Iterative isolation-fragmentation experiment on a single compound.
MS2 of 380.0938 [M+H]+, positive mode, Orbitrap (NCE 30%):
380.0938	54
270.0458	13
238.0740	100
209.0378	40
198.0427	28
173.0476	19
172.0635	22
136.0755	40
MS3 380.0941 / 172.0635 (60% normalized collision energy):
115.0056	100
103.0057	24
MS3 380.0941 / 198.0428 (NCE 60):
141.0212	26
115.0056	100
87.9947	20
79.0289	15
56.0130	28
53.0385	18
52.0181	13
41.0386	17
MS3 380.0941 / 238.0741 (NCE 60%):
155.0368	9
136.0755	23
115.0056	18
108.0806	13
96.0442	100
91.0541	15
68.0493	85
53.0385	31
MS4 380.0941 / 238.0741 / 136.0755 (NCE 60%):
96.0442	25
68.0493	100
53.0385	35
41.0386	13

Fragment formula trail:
C16H19ClN5O2S+, minus C9H8N2O2S gives C7H11ClN3+
C16H19ClN5O2S+, minus C8H10N2OS gives C8H9ClN3O+
C16H19ClN5O2S+, minus C5H6N2OS gives C11H13ClN3O+, minus C3H3ClN2 gives C8H10NO+
formula: C16H18ClN5O2S
smiles: Cc1cnc2n(c1=O)C(CC(=O)N1CC(Cn3cc(Cl)cn3)C1)CS2
